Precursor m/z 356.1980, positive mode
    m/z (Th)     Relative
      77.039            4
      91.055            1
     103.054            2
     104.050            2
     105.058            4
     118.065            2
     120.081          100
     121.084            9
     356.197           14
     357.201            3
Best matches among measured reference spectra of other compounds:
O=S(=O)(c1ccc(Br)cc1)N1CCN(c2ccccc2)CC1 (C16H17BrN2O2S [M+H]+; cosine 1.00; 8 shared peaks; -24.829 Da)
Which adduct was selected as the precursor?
[M+H]+
Candidate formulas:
C10H26FN9O2S (-2.0 ppm), C20H25N3O3 (+3.2 ppm), C16H29F3NO2P (+5.4 ppm); 42 CHNOPSFCl formulas within 10 ppm
Determine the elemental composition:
C20H25N3O3
Interpreted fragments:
120.081 C8H10N+, 105.058 C7H7N+, 77.039 C6H5+
Which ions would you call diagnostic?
77.039 = phenyl
SMILES:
Cc1ccoc1C(=O)NC1CCN(C(=O)CN(C)c2ccccc2)CC1
Instrument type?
Bruker timsTOF Pro 2
CE:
20/40/60 eV combined
CCS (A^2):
189.7
